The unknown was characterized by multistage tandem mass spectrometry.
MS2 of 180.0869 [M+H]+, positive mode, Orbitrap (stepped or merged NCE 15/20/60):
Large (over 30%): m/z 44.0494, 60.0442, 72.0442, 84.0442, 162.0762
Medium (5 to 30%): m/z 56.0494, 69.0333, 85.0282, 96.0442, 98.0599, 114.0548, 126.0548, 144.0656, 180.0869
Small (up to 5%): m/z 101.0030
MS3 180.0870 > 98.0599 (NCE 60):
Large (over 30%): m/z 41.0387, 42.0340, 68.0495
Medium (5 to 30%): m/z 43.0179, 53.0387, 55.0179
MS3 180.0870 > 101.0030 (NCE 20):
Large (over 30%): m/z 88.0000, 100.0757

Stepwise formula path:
C6H14NO5+ -(CH6O4)-> C5H8NO+
FORMULA	C6H13NO5
SMILES	C(O)C1OC(O)C(N)C(O)C1O
NAME	2-Amino-2-Deoxy-D-Glucopyranose
REPORTED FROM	Escherichia coli
